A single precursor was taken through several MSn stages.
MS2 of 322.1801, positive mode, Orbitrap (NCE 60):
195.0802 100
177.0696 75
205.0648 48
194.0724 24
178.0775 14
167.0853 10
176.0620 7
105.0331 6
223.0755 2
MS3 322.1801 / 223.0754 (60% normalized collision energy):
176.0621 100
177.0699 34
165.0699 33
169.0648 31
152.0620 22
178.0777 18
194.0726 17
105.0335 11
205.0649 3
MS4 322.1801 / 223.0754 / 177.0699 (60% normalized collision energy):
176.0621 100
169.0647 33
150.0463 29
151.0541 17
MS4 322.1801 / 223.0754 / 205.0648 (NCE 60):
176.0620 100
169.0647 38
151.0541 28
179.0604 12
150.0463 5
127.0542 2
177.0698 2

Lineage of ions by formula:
C21H24NO2+, minus C6H13N gives C15H11O2+, minus CH2O2 gives C14H9+
C21H24NO2+, minus C6H13N gives C15H11O2+, minus H2O gives C15H9O+
1. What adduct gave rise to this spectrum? [M+H]+
2. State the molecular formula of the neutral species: C21H23NO2
3. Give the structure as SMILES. O=C1c2ccccc2C(O)(Cc2ccccc2)N1C1CCCCC1
